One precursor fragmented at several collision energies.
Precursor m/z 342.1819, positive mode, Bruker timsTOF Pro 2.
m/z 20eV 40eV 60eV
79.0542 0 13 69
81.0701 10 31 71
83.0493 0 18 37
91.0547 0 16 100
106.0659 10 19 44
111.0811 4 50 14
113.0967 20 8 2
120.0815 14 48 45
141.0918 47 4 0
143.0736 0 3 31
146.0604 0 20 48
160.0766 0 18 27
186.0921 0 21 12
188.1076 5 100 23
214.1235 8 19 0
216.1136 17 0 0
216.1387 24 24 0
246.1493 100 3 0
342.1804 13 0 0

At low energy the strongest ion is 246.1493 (C15H20NO2+), but at high energy 91.0547 (C7H7+) outgrows it.
{"adduct": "[M+H]+", "fragments": "246.1493 C15H20NO2+; 216.1387 C14H18NO+; 214.1235 C14H16NO+; 188.1076 C12H14NO+; 186.0921 C12H12NO+; 160.0766 C10H10NO+; 143.0736 C10H9N+; 141.0918 C8H13O2+", "formula": "C19H23N3O3", "smiles": "COCCC1(C(=O)Nc2cccc(Cn3cccnc3=O)c2)CCC1", "name": "1-(2-methoxyethyl)-N-{3-[(2-oxo-1,2-dihydropyrimidin-1-yl)methyl]phenyl}cyclobutane-1-carboxamide"}
